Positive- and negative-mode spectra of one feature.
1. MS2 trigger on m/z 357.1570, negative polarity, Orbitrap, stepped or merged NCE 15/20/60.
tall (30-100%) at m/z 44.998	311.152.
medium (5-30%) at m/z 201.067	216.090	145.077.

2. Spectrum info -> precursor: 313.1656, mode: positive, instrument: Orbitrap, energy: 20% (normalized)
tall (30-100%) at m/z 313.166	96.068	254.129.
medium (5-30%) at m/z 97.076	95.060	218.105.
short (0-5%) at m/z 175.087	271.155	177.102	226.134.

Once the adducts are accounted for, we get 312.1588 from 357.1570 as [M+HCOO]-, 312.1583 from 313.1656 as [M+H]+.
- So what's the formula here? C17H20N4O2
- Which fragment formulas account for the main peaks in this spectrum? from the [M+HCOO]- precursor, 311.152 C17H19N4O2-, 216.090 C12H12N2O2-, 201.067 C11H9N2O2-, 145.077 C9H9N2-
- Structural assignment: CC(=O)Nc1c(OCc2cncn2C)n(C)c2c(C)cccc12
